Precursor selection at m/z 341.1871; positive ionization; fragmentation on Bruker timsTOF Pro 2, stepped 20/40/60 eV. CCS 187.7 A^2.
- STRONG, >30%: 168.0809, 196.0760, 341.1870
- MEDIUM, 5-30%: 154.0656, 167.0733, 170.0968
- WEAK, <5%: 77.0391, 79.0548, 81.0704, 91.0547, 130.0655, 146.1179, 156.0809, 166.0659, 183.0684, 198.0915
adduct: [M+H]+
formula: C20H24N2O3
smiles: O=C(C1CC1c1ccnc2ccccc12)N1CC(CO)CC(CO)C1
